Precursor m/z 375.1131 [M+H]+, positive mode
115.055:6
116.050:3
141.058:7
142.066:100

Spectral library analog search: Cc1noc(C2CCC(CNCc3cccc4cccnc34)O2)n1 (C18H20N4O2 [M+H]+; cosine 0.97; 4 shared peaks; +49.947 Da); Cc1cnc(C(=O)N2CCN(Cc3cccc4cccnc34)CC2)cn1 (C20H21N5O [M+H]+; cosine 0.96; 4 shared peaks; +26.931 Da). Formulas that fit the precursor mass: C17H18N4O4S (+2.5 ppm), C12H19ClN8O2S (+4.8 ppm), C19H25Cl2FS (+5.4 ppm), C12H16F2N8O2S (-7.2 ppm), C20H12F2N6 (-8.9 ppm); 140 CHNOPSFCl formulas within 10 ppm. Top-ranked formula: C17H18N4O4S. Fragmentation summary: 142.066 C10H8N+. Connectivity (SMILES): Cc1nnc(C2CN(S(=O)(=O)Cc3cccc4cccnc34)CCO2)o1. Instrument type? Bruker timsTOF Pro 2. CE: 60 eV. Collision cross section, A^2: 178.8.
